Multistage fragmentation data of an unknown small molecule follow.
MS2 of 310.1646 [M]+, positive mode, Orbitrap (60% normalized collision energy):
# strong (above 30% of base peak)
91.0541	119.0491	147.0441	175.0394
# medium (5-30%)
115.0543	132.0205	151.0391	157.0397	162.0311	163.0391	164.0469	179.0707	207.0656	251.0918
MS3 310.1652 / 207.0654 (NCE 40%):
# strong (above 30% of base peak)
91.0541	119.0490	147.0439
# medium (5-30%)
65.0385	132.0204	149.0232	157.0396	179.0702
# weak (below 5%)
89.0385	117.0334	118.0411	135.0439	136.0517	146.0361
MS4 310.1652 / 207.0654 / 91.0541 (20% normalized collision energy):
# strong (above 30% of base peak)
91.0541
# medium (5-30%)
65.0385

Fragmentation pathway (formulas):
C16H24NO5+, minus C5H13NO gives C11H11O4+, minus C4H4O4 gives C7H7+
{"formula": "C16H24NO5+", "class": "Cinnamic acids and derivatives / Hydroxycinnamic acids and derivatives", "np_class": "Shikimates and Phenylpropanoids; Phenylpropanoids (C6-C3); Cinnamic acids and derivatives", "name": "sinapine iodide", "smiles": "c1(OC)cc(C=CC(=O)OCC[N+](C)(C)C)cc(OC)c1O", "main_family": "Brassicaceae"}
